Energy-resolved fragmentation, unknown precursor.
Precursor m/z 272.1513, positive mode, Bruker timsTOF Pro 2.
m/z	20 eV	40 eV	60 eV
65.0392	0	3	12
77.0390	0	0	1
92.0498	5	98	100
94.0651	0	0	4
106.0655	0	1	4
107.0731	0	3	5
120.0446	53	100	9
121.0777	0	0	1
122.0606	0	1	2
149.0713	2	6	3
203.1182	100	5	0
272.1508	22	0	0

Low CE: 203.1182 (C12H15N2O+) most intense. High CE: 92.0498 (C6H6N+) most intense.
Adduct: [M+H]+. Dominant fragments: 203.1182 C12H15N2O+; 120.0446 C7H6NO+; 92.0498 C6H6N+; 65.0392 C5H5+. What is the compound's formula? C14H17N5O. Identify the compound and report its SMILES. Cc1cncc(C(=O)N2CCCC(n3ccnn3)C2)c1.
